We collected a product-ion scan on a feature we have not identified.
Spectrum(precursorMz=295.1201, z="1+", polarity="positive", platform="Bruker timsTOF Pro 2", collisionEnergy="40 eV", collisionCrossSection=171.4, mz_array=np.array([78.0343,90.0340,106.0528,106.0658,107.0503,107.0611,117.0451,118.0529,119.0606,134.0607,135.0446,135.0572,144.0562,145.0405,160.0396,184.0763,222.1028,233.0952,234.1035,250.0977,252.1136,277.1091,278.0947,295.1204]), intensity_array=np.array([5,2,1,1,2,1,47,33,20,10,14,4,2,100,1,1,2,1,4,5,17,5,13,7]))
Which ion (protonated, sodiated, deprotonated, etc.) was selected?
[M+H]+
What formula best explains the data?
C16H14N4O2
Propose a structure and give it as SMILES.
Cc1cc(NC(=O)c2ccc3nccn3c2)ccc1C(N)=O
Putative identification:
N-(4-carbamoyl-3-methylphenyl)imidazo[1,2-a]pyridine-6-carboxamide
